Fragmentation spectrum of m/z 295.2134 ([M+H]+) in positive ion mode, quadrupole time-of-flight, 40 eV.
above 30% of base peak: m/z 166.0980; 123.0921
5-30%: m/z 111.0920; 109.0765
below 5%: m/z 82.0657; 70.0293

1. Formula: C15H26N4O2
2. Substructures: urea, morpholine, pyrazole
3. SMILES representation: CCCC1CN(C(=O)NCc2c(C)nn(C)c2C)CCO1
